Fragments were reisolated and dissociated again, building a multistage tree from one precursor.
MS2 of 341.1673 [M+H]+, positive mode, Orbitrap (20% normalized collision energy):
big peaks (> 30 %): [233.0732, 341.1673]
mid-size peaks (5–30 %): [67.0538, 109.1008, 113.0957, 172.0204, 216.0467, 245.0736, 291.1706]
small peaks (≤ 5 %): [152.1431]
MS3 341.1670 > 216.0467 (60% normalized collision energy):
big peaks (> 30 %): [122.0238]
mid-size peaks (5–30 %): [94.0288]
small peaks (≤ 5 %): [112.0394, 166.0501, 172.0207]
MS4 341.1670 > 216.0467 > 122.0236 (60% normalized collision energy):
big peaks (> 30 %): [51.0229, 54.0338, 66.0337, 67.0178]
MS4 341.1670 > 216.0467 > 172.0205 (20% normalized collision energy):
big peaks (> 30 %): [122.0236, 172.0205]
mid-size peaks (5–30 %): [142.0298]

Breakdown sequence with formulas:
C17H23F2N2O3+ -(C8H15N)-> C9H8F2NO3+ -(C3H4F2O)-> C6H4NO2+
C17H23F2N2O3+ -(C8H15N)-> C9H8F2NO3+ -(C2H4O)-> C7H4F2NO2+
FORMULA	C17H22F2N2O3
SMILES	O=C(c1ccc(OC(F)F)nc1)N1CCOC2(CCCCCC2)C1
